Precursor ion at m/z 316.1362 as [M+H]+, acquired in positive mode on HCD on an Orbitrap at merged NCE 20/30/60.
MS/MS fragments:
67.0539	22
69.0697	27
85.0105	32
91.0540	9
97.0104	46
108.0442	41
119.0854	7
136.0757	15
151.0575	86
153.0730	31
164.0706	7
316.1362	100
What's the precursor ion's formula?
C18H22NO2S+
What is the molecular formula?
C18H21NO2S
Q: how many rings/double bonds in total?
9
Top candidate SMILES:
CCOc1ccc(NC(=O)C2(c3cccs3)CCCC2)cc1
